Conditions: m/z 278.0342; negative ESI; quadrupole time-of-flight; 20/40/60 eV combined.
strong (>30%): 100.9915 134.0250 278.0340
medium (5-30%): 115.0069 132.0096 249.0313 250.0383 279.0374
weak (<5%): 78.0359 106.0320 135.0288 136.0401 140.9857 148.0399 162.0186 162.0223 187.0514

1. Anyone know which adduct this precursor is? [M-H]-
2. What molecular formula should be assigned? C12H10ClN3O3
3. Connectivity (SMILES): O=C(Cn1cc(Cl)cn1)Nc1ccc2c(c1)OCO2
4. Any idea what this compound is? N-(1,3-dioxaindan-5-yl)-2-(4-chloro-1H-pyrazol-1-yl)acetamide
